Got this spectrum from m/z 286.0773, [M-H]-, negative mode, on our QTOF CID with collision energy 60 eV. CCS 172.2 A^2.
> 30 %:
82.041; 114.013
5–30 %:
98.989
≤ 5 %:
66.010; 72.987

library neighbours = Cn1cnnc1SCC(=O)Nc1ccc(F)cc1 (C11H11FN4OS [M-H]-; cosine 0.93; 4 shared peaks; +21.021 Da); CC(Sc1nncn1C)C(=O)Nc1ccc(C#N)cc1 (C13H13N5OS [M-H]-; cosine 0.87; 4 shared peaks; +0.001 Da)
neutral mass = 287.0841
formula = C13H13N5OS
fragments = 114.013 C3H4N3S-; 82.041 C3H4N3-; 66.010 C2N3-
smiles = Cn1cnnc1SCCC(=O)Nc1ccc(C#N)cc1
name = N-(4-cyanophenyl)-3-[(4-methyl-4H-1,2,4-triazol-3-yl)sulfanyl]propanamide
